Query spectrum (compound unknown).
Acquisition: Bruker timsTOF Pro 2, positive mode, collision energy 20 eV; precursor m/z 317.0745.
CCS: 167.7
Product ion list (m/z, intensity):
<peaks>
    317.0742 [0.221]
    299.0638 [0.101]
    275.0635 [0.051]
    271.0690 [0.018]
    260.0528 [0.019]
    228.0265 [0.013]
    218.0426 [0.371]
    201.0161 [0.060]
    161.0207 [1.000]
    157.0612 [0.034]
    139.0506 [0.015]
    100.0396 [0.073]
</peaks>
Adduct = [M+H]+
Formula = C11H16N4O3S2
Name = 2-acetamido-N-({[4-methyl-5-(methylsulfanyl)-1,3-thiazol-2-yl]carbamoyl}methyl)acetamide
Smiles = CSc1sc(NC(=O)CNC(=O)CNC(C)=O)nc1C
